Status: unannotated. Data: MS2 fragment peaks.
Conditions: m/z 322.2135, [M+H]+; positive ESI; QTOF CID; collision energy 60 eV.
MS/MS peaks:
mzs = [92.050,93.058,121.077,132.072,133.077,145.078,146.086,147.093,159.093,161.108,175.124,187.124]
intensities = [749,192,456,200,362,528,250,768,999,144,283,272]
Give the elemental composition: C17H27N3O3
Canonical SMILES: Cc1ccnc(N2CC(COCC(=O)N(C)C)OC(C)(C)C2)c1
Q: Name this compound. 2-{[6,6-dimethyl-4-(4-methylpyridin-2-yl)morpholin-2-yl]methoxy}-N,N-dimethylacetamide
